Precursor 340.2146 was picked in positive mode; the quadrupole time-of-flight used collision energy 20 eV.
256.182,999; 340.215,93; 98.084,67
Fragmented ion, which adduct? [M+H]+. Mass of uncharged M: 339.2059. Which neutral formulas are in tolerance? C14H31FN3O3P (-4.1 ppm), C19H25N5O (+4.2 ppm), C16H35ClNO2P (-6.1 ppm); 21 CHNOPSFCl formulas within 10 ppm. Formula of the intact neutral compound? C19H25N5O. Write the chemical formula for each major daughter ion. 256.182 C16H22N3+, 98.084 C5H10N2+. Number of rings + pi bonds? 10. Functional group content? tertiary amine; nitrile; benzene ring; piperazine. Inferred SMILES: Cc1noc(C2CN(Cc3ccccc3C(C)(C)C#N)CCN2C)n1. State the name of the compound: 2-methyl-2-(2-{[4-methyl-3-(3-methyl-1,2,4-oxadiazol-5-yl)piperazin-1-yl]methyl}phenyl)propanenitrile.
